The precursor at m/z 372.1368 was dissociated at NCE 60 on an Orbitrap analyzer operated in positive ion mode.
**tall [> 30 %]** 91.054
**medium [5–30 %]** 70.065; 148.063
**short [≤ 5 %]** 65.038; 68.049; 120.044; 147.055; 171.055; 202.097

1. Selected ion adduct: [M+H]+
2. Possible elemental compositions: C22H17F4N (-0.5 ppm), C19H21N3O3S (-2.3 ppm), C14H24F2NO6P (-3.8 ppm); 51 CHNOPSFCl formulas within 5 ppm
3. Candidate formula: C19H21N3O3S
4. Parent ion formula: C19H22N3O3S+
5. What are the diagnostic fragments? 91.054 = benzyl/tropylium, 70.065 = pyrrolinium (proline/pyrrolidine immonium)
6. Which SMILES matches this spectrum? CN(C1CCN(c2nc3ccccc3o2)C1)S(=O)(=O)Cc1ccccc1
